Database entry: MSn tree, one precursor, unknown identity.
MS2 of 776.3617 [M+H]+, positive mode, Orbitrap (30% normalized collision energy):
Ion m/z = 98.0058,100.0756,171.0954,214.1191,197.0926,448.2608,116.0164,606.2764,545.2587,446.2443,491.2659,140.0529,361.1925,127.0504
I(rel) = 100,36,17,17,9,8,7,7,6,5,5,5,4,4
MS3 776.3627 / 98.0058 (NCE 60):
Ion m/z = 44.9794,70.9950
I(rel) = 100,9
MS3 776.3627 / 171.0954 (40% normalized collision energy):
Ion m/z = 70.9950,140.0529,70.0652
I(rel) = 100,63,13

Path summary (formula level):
C40H54N7O5S2+, minus C36H50N6O5S gives C4H4NS+
C40H54N7O5S2+, minus C32H39N5O5S gives C8H15N2S+
Formula	C40H53N7O5S2
Class	Organic acids and derivatives > Carboxylic acids and derivatives > Amino acids, peptides, and analogues
Smiles	C1COCCN1CCC(NC(=O)N(C)Cc1csc(C(C)C)n1)C(=O)NC(CCC(Cc1ccccc1)NC(=O)OCc1cncs1)Cc1ccccc1
Name	Cobicistat
